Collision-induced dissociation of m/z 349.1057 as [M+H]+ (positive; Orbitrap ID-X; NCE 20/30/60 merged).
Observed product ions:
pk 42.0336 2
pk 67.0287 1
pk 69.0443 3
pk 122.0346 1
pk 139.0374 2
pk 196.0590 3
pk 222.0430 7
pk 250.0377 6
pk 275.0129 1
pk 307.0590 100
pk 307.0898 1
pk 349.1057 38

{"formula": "C16H17ClN4O3", "smiles": "CC(C)n1c(Oc2ccccc2Cl)nc2c1c(=O)n(C)c(=O)n2C"}
